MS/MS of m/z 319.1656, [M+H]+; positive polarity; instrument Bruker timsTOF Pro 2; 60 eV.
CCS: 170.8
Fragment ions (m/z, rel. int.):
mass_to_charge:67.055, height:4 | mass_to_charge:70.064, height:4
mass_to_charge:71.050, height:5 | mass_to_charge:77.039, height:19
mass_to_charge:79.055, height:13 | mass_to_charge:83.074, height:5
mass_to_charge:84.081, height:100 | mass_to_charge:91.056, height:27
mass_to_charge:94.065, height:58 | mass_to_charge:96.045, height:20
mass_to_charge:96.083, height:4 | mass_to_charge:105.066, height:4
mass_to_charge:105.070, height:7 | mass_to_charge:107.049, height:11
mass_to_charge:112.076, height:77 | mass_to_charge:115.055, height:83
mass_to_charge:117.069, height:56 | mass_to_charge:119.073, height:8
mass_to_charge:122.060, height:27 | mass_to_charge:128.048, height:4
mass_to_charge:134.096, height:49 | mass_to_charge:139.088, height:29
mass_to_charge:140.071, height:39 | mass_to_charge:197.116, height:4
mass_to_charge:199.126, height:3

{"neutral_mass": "318.1580", "formula": "C17H22N2O4", "smiles": "CN1CCC(C(=O)NCC(C)(C(=O)O)c2ccccc2)CC1=O"}
